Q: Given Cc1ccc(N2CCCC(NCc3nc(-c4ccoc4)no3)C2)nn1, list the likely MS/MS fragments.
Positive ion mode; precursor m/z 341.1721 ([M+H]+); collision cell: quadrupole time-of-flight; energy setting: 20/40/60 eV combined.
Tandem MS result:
[95.061, 4] [C5H7N2+]
[122.072, 24] [C6H8N3+]
[134.072, 11] [C7H8N3+]
[148.087, 28] [C8H10N3+]
[176.119, 100] [C10H14N3+]
[193.145, 4] [C10H17N4+]
[205.145, 15] [C11H17N4+]
[341.173, 66] [C17H21N6O2+]
CCS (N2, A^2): 177.7
